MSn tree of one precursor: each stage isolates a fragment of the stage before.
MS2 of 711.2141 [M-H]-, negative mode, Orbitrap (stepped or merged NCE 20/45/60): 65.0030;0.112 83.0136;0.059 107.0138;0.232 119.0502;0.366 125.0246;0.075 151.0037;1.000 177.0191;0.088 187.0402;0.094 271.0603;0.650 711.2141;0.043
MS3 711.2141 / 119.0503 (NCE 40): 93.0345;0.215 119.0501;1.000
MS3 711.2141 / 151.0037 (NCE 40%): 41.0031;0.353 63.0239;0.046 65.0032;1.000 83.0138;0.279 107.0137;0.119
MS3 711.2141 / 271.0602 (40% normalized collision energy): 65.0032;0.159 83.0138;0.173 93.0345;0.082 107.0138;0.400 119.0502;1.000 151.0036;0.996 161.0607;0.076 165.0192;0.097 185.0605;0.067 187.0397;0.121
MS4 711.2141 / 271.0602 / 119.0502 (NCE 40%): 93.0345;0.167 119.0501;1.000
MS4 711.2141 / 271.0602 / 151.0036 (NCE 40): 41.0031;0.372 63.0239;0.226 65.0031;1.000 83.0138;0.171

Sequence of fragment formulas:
C32H39O18-, minus C24H32O17 gives C8H7O-
C32H39O18-, minus C25H36O14 gives C7H3O4-
C32H39O18-, minus C17H28O13 gives C15H11O5-, minus C7H4O4 gives C8H7O-
C32H39O18-, minus C17H28O13 gives C15H11O5-, minus C8H8O gives C7H3O4-
Best-fit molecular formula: C32H40O18. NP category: Shikimates and Phenylpropanoids; Flavonoids. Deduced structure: CC1OC(OC2C(Oc3cc(O)c4c(c3)OC(c3ccc(O)cc3)CC4=O)OC(COC3OCC(O)C(O)C3O)C(O)C2O)C(O)C(O)C1O. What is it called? Theaflavanoside II.
